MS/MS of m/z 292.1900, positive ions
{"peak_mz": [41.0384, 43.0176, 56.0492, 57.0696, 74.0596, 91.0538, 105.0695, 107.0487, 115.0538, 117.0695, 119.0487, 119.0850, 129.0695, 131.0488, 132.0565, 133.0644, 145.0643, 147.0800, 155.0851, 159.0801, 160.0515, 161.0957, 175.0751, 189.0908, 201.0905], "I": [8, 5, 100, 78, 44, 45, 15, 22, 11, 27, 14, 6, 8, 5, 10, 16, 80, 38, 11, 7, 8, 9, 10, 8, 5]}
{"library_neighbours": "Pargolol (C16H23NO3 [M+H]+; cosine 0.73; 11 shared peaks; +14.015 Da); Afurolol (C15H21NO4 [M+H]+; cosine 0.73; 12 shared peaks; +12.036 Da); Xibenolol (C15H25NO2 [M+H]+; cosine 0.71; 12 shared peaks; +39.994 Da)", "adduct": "[M+H]+", "candidate_formulas": "C11H26N5O2P (+1.1 ppm), C15H27F2NS (-1.7 ppm), C17H25NO3 (-2.5 ppm), C10H22FN7O2 (+2.8 ppm); 6 CHNOPSFCl formulas within 5 ppm", "formula": "C17H25NO3", "diagnostic_ions": "91.0538 = benzyl/tropylium, 57.0696 = butyl cation", "groups": "ketone; alcohol; secondary amine; benzene ring", "smiles": "CC(C)(C)NCC(O)COc1cccc2c1CCCC2=O", "name": "Levobunolol", "instrument": "Orbitrap ID-X", "collision_energy": "NCE 60%"}
